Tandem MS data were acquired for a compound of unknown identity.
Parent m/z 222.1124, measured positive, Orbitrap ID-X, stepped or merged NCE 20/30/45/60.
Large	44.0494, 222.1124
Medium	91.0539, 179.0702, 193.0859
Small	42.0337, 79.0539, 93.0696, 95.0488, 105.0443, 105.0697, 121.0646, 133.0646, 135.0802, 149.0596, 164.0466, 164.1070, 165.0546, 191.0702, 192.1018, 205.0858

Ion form [M+H]+; neutral M computed as 222.1124 - 1.0073 = 221.1051.
We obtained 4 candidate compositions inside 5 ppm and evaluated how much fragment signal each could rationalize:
C12H15NO3 -0.3 ppm, 99%
C10H17F2NS +0.7 ppm, 79%
C7H16ClN5O +3.6 ppm, 81%
C6H16N5O2P +4.4 ppm, 65%
Since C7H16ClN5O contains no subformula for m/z 105.0697, and C12H15NO3 yields C8H9+, the latter is preferred.
On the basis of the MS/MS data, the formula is C12H15NO3 (-0.3 ppm; 6 rings and double bonds).
Top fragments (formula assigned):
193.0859 C11H13O3+, loss of CH3N
179.0702 C10H11O3+, loss of C2H5N
93.0696 C7H9+, loss of C5H7NO3
91.0539 C7H7+, loss of C5H9NO3; benzyl/tropylium
44.0494 C2H6N+, loss of C10H10O3
Fragment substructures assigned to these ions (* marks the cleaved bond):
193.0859 *CCc1cc2c(c(OC)c1C*)OCO2
This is Hydrocotarnine (C12H15NO3): c1c2c(c(OC)c3c1OCO3)CN(C)CC2
Origin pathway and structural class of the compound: Alkaloids; Tyrosine alkaloids
Documented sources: Corydalis ophiocarpa, Corydalis ochotensis, among others
